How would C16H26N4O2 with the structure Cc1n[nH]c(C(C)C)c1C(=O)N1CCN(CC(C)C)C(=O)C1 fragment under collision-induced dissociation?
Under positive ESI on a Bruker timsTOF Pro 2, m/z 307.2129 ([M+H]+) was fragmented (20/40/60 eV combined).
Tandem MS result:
mz	rel. int.	assignment
95.0615	3	C5H7N2+
100.1131	4	C6H14N+
109.0406	4	C5H5N2O+
123.0562	6	C6H7N2O+
123.0927	4	C7H11N2+
129.1394	5	C7H17N2+
133.0770	3	C8H9N2+
135.0563	4	C7H7N2O+
136.0640	4	C7H8N2O+
151.0876	100	C8H11N2O+
155.1190	25	C8H15N2O+
307.2136	47	C16H27N4O2+
